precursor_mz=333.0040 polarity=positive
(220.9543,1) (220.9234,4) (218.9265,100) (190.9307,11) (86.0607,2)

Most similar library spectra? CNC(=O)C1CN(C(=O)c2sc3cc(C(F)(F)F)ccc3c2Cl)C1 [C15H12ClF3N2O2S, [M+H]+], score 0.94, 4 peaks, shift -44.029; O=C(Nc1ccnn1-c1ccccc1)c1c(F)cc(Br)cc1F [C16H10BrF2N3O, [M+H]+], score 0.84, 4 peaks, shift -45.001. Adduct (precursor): [M+H]+. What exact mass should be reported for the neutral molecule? 331.9972. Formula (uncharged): C12H11BrF2N2O2. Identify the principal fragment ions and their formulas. 218.9265 C7H2BrF2O+, 190.9307 C6H2BrF2+. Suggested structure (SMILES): c1(C(=O)N2CC(C)(C(N)=O)C2)cc(F)cc(Br)c1F. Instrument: Bruker timsTOF Pro 2. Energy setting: 40 eV. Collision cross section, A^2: 162.2.
